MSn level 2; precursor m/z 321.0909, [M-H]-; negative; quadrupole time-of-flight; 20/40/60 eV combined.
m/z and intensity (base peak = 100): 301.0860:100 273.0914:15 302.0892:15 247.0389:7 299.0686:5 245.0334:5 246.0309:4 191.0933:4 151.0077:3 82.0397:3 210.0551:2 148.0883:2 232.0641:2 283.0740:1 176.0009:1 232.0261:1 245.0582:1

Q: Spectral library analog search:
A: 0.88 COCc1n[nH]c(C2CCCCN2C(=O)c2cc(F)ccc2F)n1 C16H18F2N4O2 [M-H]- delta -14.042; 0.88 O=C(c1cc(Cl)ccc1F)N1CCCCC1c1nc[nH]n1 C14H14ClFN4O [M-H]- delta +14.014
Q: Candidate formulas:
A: C12H16F2N2O6 (+1.7 ppm), C13H12F2N6O2 (-2.5 ppm), C15H16ClFN4O (-4.6 ppm), C17H20Cl2N2 (-6.8 ppm), C9H16FN6O4P (+8.4 ppm); 69 CHNOPSFCl formulas within 10 ppm
Q: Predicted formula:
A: C15H16ClFN4O
Q: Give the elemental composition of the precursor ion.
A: C15H15ClFN4O-
Q: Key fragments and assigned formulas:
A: 301.0860 C15H14ClN4O-, 273.0914 C14H14ClN4-, 247.0389 C11H8ClN4O-, 246.0309 C11H7ClN4O-, 191.0933 C9H11N4O-
Q: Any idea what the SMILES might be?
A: Cc1nc(C2CCCCN2C(=O)c2cc(Cl)ccc2F)n[nH]1
